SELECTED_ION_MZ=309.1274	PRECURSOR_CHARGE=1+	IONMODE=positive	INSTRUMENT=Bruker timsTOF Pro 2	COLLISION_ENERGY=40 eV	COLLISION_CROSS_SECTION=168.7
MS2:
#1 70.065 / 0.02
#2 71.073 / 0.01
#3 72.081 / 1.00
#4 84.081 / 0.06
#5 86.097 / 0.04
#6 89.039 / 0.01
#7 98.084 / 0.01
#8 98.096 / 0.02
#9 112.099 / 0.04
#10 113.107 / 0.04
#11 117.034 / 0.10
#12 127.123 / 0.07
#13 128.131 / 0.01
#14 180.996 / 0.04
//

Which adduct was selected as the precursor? [M+H]+. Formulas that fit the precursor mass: C15H20N2O3S (+2.1 ppm), C13H22F2N2S2 (+2.8 ppm), C17H21ClO3 (+7.1 ppm); 41 CHNOPSFCl formulas within 10 ppm. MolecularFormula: C15H20N2O3S. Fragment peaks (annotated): 180.996 C8H5O3S+; 127.123 C7H15N2+; 117.034 C8H5O+; 113.107 C6H13N2+; 112.099 C6H12N2+; 86.097 C5H12N+; 84.081 C5H10N+; 72.081 C4H10N+. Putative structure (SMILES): CCN1CCN(S(=O)(=O)c2cccc3ccoc23)C(C)C1. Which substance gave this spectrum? 1-(1-benzofuran-7-sulfonyl)-4-ethyl-2-methylpiperazine.
